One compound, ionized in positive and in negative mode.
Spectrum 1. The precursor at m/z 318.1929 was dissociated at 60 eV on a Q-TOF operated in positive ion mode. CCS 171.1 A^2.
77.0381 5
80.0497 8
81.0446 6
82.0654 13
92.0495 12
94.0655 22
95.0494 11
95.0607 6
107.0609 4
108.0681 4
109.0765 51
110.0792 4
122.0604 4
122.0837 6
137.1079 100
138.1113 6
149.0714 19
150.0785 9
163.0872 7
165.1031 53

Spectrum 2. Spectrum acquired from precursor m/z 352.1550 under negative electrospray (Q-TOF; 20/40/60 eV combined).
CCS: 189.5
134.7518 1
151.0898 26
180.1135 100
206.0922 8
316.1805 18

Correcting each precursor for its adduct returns 317.1856 from 318.1929 as [M+H]+, 317.1856 from 352.1550 as [M+Cl]-.
{"formula": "C16H23N5O2", "fragments": "from the [M+Cl]- precursor, 316.1805 C16H22N5O2-, 206.0922 C10H12N3O2-, 180.1135 C9H14N3O-", "smiles": "CCc1n[nH]c(=O)c(CNC(=O)NCCn2cccc2)c1CC"}
